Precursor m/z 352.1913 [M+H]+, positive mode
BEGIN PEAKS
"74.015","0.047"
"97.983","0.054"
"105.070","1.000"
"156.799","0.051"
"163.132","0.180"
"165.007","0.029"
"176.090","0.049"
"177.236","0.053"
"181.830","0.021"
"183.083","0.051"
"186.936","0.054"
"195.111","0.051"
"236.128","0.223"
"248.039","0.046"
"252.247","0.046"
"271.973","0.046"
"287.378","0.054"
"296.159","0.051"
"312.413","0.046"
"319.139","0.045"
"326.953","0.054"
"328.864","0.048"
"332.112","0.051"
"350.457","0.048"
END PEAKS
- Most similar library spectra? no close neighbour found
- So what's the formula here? C22H25NO3
- Give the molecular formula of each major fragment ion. 236.128 C13H18NO3+; 105.070 C8H9+; 74.015 C6H2+
- Assigned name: N-(2,3-dihydro-1H-inden-1-yl)-N-[(4-methylphenyl)methyl]-1,4-dioxane-2-carboxamide
- Resolved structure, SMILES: Cc1ccc(CN(C(=O)C2COCCO2)C2CCc3ccccc32)cc1
- Instrument: Bruker timsTOF Pro 2
- Energy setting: stepped 20/40/60 eV
- Collision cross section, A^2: 195.8
